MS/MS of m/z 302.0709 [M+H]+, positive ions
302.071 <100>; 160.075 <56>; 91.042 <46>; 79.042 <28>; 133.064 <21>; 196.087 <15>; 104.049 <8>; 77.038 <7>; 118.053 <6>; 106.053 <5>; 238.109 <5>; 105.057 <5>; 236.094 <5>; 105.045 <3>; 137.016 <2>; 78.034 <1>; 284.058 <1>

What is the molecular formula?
C13H11N5O2S
Which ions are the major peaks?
79.042 C5H5N+, 77.038 C6H5+
Report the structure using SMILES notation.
O=S(=O)(Nc1ncn(-c2ccccc2)n1)c1cccnc1
Which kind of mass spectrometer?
Bruker timsTOF Pro 2
Collision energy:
20/40/60 eV combined
CCS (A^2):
173.0
